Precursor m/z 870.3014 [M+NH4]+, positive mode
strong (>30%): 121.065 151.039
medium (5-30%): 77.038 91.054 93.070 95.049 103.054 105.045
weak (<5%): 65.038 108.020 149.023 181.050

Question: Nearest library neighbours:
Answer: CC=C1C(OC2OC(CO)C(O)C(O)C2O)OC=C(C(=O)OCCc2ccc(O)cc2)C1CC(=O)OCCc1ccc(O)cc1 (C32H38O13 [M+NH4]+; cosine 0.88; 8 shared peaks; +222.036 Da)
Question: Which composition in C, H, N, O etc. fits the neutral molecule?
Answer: C39H48O21
Question: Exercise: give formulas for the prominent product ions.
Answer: 151.039 C8H7O3+, 121.065 C8H9O+, 103.054 C8H7+, 93.070 C7H9+, 91.054 C7H7+
Question: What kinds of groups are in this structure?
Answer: ester; phenol; alcohol; methoxy; glycoside; benzene ring
Question: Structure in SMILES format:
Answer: C1(CC(=O)OCCc2ccc(O)cc2)C(C(=O)OC)=COC(OC2OC(CO)C(O)C(O)C2O)C1=CCOC(=O)c1ccc(OC2OC(CO)C(O)C(O)C2O)c(OC)c1
Question: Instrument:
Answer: Orbitrap ID-X
Question: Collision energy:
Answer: 60% (normalized)
